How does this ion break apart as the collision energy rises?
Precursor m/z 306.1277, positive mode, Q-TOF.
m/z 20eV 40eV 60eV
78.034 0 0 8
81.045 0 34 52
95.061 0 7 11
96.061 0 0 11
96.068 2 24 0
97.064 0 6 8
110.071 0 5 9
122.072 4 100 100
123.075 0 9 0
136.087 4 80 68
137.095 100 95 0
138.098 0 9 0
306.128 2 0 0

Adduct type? [M+H]+. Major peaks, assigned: 136.087 C7H10N3+, 122.072 C6H8N3+, 81.045 C4H5N2+. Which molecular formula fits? C15H19N3O2S. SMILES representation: COCc1ccc(S(=O)Cc2nnc(C3CC3)n2C)cc1.
